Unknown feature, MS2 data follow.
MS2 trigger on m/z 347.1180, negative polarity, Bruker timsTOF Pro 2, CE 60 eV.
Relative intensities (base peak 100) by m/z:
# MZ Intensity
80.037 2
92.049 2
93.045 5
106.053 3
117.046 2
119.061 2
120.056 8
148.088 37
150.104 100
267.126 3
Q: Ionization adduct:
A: [M-H]-
Q: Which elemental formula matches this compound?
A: C16H20N4O3S
Q: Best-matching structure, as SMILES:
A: CS(=O)(=O)Nc1ccc(C(=O)N2CCCC(c3ncc[nH]3)C2)cc1
